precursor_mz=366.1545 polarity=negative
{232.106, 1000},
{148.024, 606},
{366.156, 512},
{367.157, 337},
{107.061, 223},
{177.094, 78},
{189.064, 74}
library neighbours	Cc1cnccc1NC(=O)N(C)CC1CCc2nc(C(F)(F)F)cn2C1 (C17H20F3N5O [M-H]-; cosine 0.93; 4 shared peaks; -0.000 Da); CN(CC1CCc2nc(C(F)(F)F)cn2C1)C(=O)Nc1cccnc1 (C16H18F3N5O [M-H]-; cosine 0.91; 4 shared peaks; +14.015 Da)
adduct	[M-H]-
formula	C17H20F3N5O
precursor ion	C17H19F3N5O-
fragments	232.106 C10H13F3N3-; 189.064 C8H8F3N2-; 107.061 C6H7N2-
smiles	Cc1cc(NC(=O)N(C)CC2CCc3nc(C(F)(F)F)cn3C2)ccn1
instrument	Bruker timsTOF Pro 2
collision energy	20/40/60 eV combined
ccs	199.0
